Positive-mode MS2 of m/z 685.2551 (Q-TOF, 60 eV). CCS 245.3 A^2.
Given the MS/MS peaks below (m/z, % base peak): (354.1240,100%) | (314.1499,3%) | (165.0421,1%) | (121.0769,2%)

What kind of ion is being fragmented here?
[2M+Na]+
What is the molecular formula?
C17H18FN3O3
Functional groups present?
amide; lactam; benzene ring; aryl fluoride
In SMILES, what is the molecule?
Cc1oc(-c2ccccc2F)nc1C(=O)N1CCCNC(=O)C1C
